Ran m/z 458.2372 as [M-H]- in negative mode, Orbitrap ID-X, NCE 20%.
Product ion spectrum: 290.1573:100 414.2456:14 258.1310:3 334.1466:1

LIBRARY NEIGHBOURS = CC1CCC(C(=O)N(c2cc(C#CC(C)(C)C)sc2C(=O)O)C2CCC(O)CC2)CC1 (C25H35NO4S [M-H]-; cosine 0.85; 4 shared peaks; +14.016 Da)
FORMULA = C26H37NO4S
PRECURSOR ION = C26H36NO4S-
SMILES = COC1CCC(N(C(=O)C2CCC(C)CC2)c2cc(C3=CCCCC3)sc2C(=O)O)CC1
